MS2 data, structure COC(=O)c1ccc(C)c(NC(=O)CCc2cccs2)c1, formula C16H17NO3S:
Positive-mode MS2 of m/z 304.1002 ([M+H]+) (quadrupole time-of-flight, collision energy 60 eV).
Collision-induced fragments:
peakList <- data.frame(moz = c(77.0388, 79.0544, 97.0109, 99.0065, 106.0655, 107.0730, 167.0765, 168.0813),
  ab = c(6, 4, 100, 5, 12, 6, 5, 9))
Ion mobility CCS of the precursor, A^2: 170.8
